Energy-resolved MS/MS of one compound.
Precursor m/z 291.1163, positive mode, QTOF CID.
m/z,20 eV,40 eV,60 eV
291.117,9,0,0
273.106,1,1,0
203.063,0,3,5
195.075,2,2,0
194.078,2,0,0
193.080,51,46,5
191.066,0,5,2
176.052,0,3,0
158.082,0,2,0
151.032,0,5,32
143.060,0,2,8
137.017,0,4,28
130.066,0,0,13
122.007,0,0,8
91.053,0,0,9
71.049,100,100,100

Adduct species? [M+H]+
Chemical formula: C15H18N2O2S
Write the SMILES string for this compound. CC1CCc2c(sc(NC(=O)C3CCCO3)c2C#N)C1
